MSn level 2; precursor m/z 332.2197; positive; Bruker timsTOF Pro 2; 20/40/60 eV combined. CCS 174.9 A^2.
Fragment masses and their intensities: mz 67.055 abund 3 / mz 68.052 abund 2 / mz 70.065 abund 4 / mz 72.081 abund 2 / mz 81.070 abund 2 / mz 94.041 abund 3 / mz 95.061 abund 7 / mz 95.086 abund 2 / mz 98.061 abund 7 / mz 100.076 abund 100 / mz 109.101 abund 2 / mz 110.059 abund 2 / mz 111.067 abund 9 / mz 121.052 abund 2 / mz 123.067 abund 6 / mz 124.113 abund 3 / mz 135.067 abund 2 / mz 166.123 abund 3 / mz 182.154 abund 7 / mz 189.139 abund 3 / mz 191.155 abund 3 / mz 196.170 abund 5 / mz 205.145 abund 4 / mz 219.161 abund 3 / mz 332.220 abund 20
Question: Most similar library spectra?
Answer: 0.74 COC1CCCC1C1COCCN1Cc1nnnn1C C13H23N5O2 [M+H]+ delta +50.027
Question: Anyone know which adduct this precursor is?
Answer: [M+H]+
Question: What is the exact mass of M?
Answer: 331.2121
Question: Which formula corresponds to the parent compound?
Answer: C16H25N7O
Question: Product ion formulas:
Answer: 196.170 C12H22NO+; 182.154 C11H20NO+; 100.076 C5H10NO+; 98.061 C5H8NO+; 70.065 C4H8N+
Question: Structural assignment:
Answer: c1cc2nnnn2nc1NCC1(CN2CCOCC2)CCCCC1
